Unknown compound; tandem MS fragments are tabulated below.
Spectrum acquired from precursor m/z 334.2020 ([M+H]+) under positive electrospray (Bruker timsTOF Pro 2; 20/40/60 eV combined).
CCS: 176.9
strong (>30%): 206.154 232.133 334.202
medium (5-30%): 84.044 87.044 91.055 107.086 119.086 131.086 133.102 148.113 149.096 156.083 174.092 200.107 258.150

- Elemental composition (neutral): C19H27NO4
- Tentative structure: Cc1ccc(C)c(C2CN(C(=O)CC3OCCCO3)C(C)CO2)c1
- Compound: 1-[2-(2,5-dimethylphenyl)-5-methylmorpholin-4-yl]-2-(1,3-dioxan-2-yl)ethan-1-one
